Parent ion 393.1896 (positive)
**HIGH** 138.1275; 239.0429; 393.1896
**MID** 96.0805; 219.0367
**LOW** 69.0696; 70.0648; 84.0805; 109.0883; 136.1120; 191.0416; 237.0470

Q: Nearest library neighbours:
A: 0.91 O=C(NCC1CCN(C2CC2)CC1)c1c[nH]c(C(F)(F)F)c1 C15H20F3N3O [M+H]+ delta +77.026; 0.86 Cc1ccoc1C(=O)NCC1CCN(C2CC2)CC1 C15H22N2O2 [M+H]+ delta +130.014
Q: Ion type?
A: [M+H]+
Q: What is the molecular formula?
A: C20H23F3N4O
Q: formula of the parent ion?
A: C20H24F3N4O+
Q: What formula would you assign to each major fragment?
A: 239.0429 C11H6F3N2O+; 219.0367 C11H5F2N2O+; 138.1275 C9H16N+; 96.0805 C6H10N+; 69.0696 C5H9+
Q: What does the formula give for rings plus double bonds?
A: 10
Q: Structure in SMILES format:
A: O=C(NCC1CCN(C2CC2)CC1)c1cnn(-c2ccccc2)c1C(F)(F)F
Q: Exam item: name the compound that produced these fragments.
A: N-[(1-cyclopropylpiperidin-4-yl)methyl]-1-phenyl-5-(trifluoromethyl)-1H-pyrazole-4-carboxamide
Q: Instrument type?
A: Orbitrap ID-X
Q: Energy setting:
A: stepped or merged NCE 20/45/60
